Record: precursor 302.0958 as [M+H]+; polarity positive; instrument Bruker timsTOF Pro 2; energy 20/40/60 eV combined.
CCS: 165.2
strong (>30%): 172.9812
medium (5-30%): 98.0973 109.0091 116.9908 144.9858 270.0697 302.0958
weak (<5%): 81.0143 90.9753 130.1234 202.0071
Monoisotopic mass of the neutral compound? 301.0881
Can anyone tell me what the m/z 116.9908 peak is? C5H3ClF+
Losses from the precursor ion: CH4O (methanol) to 270.0697
What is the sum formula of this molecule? C14H17ClFNO3
SMILES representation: CC1CCN(C(=O)c2cc(F)c(O)c(Cl)c2)CC1OC
